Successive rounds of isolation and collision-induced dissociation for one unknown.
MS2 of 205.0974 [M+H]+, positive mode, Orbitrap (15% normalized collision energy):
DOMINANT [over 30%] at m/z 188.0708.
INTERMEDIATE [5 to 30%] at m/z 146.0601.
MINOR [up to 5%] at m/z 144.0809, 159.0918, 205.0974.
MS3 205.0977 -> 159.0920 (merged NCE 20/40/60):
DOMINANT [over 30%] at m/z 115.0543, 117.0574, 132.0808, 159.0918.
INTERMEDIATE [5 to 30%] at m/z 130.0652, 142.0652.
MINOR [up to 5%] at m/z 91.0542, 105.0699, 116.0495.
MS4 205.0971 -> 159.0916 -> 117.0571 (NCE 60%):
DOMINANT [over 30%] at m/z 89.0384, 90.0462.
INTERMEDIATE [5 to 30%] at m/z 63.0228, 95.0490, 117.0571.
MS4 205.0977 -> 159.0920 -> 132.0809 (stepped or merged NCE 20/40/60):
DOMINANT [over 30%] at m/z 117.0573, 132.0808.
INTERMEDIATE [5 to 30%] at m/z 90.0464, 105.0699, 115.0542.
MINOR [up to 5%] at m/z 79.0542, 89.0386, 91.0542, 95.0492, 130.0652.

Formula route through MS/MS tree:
C11H13N2O2+ -(CH2O2)-> C10H11N2+ -(C2H4N)-> C8H7N+
C11H13N2O2+ -(CH2O2)-> C10H11N2+ -(CHN)-> C9H10N+
Formula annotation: C11H12N2O2. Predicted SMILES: C(c1c[nH]c2ccccc12)C(N)C(=O)O. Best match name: tryptophan.
